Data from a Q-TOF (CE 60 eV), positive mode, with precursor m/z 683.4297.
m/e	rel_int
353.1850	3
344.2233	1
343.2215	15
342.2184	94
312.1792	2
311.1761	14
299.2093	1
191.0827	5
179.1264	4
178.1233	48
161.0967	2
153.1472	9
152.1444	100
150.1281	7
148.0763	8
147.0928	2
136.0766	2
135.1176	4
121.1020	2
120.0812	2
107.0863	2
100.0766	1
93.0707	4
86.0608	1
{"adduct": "[2M+H]+", "neutral_mass": "341.2103", "formula": "C20H27N3O2", "name": "N-{[4-(methylcarbamoyl)phenyl]methyl}-2-azaspiro[5.5]undec-8-ene-2-carboxamide", "smiles": "CNC(=O)c1ccc(CNC(=O)N2CCCC3(CC=CCC3)C2)cc1"}
